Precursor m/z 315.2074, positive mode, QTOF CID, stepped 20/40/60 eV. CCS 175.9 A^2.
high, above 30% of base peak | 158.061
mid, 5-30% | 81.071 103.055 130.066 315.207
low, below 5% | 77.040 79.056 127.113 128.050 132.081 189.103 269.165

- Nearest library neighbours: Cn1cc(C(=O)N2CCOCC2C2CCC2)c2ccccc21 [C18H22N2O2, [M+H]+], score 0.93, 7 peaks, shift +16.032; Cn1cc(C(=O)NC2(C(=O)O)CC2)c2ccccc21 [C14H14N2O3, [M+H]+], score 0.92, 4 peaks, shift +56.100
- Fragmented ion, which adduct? [M+H]+
- Anyone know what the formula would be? C19H26N2O2
- Key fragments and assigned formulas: 158.061 C10H8NO+, 130.066 C9H8N+, 81.071 C6H9+
- Neutral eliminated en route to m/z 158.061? C9H19NO
- Substructure-indicative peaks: 77.040 = phenyl
- Unsaturation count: 8
- SMILES: CCOC1CC(N(C)C(=O)c2cccc3c2ccn3C)C1(C)C
